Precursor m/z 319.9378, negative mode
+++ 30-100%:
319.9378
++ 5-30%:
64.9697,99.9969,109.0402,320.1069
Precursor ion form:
[M-H]-
What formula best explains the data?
C11H9Cl2NO2S2
Functional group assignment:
sulfonamide; benzene ring; thiophene; aryl chloride
2D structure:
O=S(=O)(NCc1cccs1)c1cc(Cl)ccc1Cl
MS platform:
Orbitrap ID-X
Which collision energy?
NCE 20%
